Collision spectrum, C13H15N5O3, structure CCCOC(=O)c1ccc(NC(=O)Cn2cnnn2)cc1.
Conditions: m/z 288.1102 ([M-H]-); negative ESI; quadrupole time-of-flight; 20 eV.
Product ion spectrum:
135.033 (39), 178.087 (504) (C10H12NO2-), 203.082 (57), 218.057 (58), 260.105 (1000), 288.110 (61) (C13H14N5O3-)
Ion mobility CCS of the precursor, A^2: 172.5
